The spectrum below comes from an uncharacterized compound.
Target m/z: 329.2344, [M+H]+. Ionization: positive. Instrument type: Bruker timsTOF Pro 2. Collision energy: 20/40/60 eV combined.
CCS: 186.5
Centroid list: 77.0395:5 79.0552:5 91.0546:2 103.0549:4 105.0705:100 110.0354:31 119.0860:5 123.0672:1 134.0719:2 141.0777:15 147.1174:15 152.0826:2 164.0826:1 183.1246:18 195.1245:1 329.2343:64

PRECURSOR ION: C19H29N4O+
FRAGMENTS: 183.1246 C8H15N4O+; 110.0354 C4H4N3O+; 105.0705 C8H9+
FORMULA: C19H28N4O
RDBE: 8
SMILES: Cc1ccccc1C(C(C)C)N(C)C(=O)c1cnn(C(C)C)c1N
NAME: 5-amino-N-methyl-N-[2-methyl-1-(2-methylphenyl)propyl]-1-(propan-2-yl)-1H-pyrazole-4-carboxamide
